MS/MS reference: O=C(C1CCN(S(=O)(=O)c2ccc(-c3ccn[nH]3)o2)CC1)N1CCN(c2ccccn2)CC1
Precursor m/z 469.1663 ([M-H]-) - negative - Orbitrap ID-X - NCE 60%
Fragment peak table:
strong (>30%): 64.970 103.030 131.024
medium (5-30%): 63.962 119.061 148.027 162.103 174.022
